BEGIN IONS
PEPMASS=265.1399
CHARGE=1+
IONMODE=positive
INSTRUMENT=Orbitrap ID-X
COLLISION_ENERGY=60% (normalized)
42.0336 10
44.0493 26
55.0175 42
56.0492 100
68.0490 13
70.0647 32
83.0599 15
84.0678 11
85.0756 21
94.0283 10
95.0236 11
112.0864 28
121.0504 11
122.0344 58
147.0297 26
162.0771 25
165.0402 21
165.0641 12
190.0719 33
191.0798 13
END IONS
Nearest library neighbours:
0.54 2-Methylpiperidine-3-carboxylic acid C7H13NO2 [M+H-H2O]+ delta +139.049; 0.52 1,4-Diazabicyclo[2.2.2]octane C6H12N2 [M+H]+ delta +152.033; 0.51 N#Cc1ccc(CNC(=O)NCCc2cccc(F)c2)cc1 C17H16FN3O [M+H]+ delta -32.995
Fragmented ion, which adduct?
[M+H]+
Best-fit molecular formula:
C11H16N6O2
Exercise: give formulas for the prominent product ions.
190.0719 C8H8N5O+; 70.0647 C4H8N+; 56.0492 C3H6N+
Seeing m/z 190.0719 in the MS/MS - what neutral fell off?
C3H9NO
Determine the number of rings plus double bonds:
7
Substructures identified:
methoxy, secondary amine, piperazine, pyrimidine
Write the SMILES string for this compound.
[nH]1c(N2CCNCC2)nc2nc(COC)cc(=O)n12
